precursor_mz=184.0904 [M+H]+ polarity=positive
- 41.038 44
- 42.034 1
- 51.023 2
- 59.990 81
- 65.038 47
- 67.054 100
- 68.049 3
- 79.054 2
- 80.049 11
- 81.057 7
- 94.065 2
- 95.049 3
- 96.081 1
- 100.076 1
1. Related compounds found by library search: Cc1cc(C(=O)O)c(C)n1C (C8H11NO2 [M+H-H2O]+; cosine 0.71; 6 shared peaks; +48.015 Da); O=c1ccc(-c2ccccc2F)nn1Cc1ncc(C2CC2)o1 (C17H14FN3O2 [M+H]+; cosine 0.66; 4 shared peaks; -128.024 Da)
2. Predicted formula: C8H13N3S
3. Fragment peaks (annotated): 67.054 C5H7+, 65.038 C5H5+, 59.990 CH2NS+
4. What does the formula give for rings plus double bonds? 4
5. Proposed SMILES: C1(=S)NCN(C(C)(C)C#C)CN1
6. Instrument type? Orbitrap ID-X
7. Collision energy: NCE 60%
